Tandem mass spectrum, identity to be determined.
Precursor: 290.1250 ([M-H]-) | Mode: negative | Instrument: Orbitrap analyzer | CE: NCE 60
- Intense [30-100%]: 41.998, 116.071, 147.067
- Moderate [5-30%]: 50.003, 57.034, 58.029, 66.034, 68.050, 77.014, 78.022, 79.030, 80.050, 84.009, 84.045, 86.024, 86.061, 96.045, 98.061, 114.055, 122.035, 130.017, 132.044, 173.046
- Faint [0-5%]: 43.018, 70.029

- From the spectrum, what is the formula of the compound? C13H17N5O3
- Top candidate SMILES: Cc1nc2ccc(NC(=O)N3CC(O)CC3CO)cn2n1
